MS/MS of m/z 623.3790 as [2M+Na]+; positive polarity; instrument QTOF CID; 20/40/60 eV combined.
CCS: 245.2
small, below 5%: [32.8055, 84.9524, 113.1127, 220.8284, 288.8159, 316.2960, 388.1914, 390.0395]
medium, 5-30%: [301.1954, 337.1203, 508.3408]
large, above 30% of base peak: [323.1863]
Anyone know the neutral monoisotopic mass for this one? 300.1950. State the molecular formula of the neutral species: C17H24N4O.
